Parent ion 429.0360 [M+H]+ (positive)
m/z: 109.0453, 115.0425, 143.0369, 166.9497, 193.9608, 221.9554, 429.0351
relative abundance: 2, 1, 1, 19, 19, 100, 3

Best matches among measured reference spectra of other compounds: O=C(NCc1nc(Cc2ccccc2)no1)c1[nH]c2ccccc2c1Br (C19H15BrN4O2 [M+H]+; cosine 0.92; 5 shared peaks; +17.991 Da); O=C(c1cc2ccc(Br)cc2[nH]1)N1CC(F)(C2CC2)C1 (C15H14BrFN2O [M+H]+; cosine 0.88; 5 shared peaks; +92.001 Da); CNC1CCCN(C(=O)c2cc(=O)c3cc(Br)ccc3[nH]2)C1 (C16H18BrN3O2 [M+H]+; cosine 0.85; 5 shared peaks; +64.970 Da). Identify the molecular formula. C19H14BrFN4O2. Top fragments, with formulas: 221.9554 C9H5BrNO+. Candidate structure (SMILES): O=C(NCc1nc(Cc2ccccc2F)no1)c1cc2cc(Br)ccc2[nH]1. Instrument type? Bruker timsTOF Pro 2. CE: 20/40/60 eV combined. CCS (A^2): 194.4.
